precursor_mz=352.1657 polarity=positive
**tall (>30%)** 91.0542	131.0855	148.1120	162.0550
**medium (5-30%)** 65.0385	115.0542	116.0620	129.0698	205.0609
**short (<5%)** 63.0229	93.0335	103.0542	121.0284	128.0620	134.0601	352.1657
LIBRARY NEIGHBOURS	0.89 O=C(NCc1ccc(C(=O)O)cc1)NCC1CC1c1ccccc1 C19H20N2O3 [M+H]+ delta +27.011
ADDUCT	[M+H]+
CANDIDATE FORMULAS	C20H21N3O3 (+0.4 ppm), C12H23ClFN7O2 (-0.4 ppm), C14H26ClF4NO2 (-1.1 ppm), C14H27Cl2N5O (-2.4 ppm), C14H22N7O2P (+3.3 ppm); 27 CHNOPSFCl formulas within 5 ppm
FORMULA	C20H21N3O3
SMILES	Cn1c(=O)oc2ccc(CNC(=O)NCC3CC3c3ccccc3)cc21
INSTRUMENT	Orbitrap ID-X, MSn scans merged into one pseudo-MS2
COLLISION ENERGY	NCE 15/20/40/60 merged
